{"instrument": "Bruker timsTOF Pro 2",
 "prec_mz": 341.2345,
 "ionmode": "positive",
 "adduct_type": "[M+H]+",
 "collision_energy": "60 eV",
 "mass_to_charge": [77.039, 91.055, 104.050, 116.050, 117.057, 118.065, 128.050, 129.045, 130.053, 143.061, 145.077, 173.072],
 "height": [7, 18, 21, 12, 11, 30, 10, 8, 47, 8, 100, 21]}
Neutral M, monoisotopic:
340.2263
Q: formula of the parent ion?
C20H29N4O+
State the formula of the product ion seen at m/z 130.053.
C8H6N2+
Neutral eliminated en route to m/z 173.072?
C10H20N2
List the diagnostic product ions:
77.039 = phenyl
Which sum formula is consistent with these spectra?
C20H28N4O
Groups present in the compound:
amide, tertiary amine, aniline nitrogen, nitrile, benzene ring
Structure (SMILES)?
CN(C)c1cc(C#N)cc(C(=O)N2CCCN(CC3CCC3)CC2)c1
